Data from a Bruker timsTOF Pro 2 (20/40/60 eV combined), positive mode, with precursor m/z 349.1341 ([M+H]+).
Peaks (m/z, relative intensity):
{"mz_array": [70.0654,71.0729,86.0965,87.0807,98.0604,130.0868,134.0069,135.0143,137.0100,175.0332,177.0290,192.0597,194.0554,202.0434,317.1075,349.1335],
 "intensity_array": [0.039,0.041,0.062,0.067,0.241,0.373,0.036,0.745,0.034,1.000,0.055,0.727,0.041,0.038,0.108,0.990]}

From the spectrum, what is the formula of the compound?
C16H20N4O3S
Known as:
methyl N-[(1S)-2-methyl-1-({[4-(pyridin-2-yl)-1,3-thiazol-2-yl]methyl}carbamoyl)propyl]carbamate
2D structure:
COC(=O)NC(C(=O)NCc1nc(-c2ccccn2)cs1)C(C)C
